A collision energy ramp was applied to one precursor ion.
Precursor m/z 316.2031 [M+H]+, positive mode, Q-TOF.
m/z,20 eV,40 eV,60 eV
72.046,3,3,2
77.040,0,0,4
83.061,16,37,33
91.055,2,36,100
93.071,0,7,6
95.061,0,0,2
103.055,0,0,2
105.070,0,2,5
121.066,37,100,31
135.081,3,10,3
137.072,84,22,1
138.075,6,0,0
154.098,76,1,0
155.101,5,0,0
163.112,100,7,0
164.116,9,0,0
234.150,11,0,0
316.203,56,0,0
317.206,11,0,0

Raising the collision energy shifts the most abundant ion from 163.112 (C11H15O+) to 91.055 (C7H7+).
Formula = C18H25N3O2
Smiles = C(c1ccccc1OC)C(C)(C)NC(=O)CCn1cc(C)cn1
